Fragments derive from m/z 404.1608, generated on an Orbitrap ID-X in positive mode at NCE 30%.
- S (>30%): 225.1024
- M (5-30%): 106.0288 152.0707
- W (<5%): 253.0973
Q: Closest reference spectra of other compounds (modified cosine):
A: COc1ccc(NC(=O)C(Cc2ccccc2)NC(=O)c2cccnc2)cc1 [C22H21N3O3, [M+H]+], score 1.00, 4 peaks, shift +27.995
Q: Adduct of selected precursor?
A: [M+H]+
Q: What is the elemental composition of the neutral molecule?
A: C23H21N3O4
Q: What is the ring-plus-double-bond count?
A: 15
Q: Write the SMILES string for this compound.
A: O=C(NC(Cc1ccccc1)C(=O)Nc1ccc2c(c1)OCCO2)c1cccnc1
